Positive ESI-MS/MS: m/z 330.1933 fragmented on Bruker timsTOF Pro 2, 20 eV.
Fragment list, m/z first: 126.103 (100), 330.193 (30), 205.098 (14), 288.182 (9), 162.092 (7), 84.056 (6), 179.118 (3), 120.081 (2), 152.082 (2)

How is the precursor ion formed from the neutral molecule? [M+H]+
What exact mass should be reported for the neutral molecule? 329.1852
PRECURSOR_FORMULA: C17H24N5O2+
Which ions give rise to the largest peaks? 288.182 C15H22N5O+, 205.098 C11H13N2O2+, 162.092 C10H12NO+, 126.103 C6H12N3+, 84.056 C3H6N3+
Annotation, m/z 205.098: C11H13N2O2+
Precursor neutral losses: C2H2O (ketene) to 288.182
What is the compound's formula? C17H23N5O2
How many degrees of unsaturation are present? 9
Substructures: amide; urea; benzene ring; pyrazole
Exam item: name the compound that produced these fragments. N-{4-[2-({[1-(propan-2-yl)-1H-pyrazol-4-yl]carbamoyl}amino)ethyl]phenyl}acetamide
Inferred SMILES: CC(=O)Nc1ccc(CCNC(=O)Nc2cnn(C(C)C)c2)cc1
